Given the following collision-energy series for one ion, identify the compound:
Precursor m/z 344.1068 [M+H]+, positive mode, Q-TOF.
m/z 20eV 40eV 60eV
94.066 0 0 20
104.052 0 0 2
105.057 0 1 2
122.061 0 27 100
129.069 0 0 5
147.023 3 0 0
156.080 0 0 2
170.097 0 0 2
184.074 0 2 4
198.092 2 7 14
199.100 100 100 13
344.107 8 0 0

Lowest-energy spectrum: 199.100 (C13H13NO+) on top. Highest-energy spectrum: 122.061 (C7H8NO+) on top.
Fragments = 199.100 C13H13NO+; 198.092 C13H12NO+; 122.061 C7H8NO+; 94.066 C6H8N+
Formula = C17H17N3O3S
Smiles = CN(c1ccc(Oc2ccccc2)cc1)S(=O)(=O)c1cn(C)cn1
